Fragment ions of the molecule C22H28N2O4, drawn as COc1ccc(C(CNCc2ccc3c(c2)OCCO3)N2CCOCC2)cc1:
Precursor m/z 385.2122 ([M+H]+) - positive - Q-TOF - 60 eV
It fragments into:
# m/z (Th)	Height
77.0385	136
91.0542	76
93.0699	62
105.0336	92
121.0652	308
123.0444	220
131.0491	54
149.0603	1000
